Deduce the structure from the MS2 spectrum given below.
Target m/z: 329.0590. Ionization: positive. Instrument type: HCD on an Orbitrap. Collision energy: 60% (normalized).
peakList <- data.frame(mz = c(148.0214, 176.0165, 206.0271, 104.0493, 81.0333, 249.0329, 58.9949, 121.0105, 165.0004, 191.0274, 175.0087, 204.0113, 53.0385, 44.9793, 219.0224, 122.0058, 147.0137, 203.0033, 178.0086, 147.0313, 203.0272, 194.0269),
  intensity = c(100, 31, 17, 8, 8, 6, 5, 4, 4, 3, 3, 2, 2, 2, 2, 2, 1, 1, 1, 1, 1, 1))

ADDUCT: [M+H]+
FORMULA: C16H12N2O4S
SMILES: c12cc(-c3ncc(C(=O)NCc4ccoc4)s3)ccc1OCO2
